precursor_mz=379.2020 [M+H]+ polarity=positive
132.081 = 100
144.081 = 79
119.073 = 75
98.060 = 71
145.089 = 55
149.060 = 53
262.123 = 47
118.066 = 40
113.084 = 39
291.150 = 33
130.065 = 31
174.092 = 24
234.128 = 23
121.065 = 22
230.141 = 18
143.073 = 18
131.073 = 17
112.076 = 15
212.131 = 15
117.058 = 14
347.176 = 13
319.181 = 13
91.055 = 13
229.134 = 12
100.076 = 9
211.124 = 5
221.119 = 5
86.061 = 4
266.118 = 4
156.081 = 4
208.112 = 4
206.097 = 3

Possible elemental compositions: C15H28ClFN6O2 (+0.2 ppm), C23H26N2O3 (+1.0 ppm), C11H29F2N6O4P (-2.3 ppm), C12H29ClF2N6O3 (-2.8 ppm), C21H23FN6 (-5.6 ppm); 63 CHNOPSFCl formulas within 10 ppm. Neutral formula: C23H26N2O3. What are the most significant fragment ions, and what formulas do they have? 145.089 C10H11N+; 144.081 C10H10N+; 132.081 C9H10N+; 119.073 C8H9N+; 98.060 C5H8NO+. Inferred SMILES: COC(=O)c1ccc(CN2CC(CCN3CCCC3=O)c3ccccc32)cc1. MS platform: Bruker timsTOF Pro 2. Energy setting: 40 eV. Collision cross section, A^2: 191.0.
